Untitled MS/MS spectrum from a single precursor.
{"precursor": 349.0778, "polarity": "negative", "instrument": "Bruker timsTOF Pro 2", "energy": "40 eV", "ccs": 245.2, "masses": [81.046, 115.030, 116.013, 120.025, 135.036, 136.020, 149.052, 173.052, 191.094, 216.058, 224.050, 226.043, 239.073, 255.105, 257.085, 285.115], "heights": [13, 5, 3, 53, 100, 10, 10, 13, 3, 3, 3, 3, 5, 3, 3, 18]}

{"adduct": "[M-H]-", "formula": "C15H15FN4O3S", "groups": "nitrile; sulfonamide; benzene ring; pyrazole; aryl fluoride", "smiles": "Cn1cc(C2OCCC2NS(=O)(=O)c2cccc(F)c2C#N)cn1"}
